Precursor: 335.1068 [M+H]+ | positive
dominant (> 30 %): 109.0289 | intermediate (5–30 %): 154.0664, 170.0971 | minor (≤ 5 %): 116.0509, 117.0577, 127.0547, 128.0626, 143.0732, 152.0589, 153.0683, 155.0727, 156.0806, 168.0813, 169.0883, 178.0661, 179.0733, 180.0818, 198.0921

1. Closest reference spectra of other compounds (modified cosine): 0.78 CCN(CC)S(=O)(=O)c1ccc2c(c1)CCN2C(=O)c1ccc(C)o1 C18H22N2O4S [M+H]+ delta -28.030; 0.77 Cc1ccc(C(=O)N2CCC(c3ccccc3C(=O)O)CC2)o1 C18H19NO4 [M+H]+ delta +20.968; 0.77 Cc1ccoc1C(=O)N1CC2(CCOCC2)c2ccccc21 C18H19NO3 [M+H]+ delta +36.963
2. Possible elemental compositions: C16H18N2O4S (+2.4 ppm), C12H24ClFO5S (-6.5 ppm), C22H13F3 (+7.7 ppm), C13H20Cl2N4O2 (+9.6 ppm); 89 CHNOPSFCl formulas within 10 ppm
3. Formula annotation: C16H18N2O4S
4. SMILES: CCNS(=O)(=O)c1ccc2c(c1)N(C(=O)c1ccoc1C)CC2
5. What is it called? N-ethyl-1-(2-methylfuran-3-carbonyl)-2,3-dihydro-1H-indole-6-sulfonamide
6. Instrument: Bruker timsTOF Pro 2
7. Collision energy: 60 eV
8. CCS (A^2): 175.8
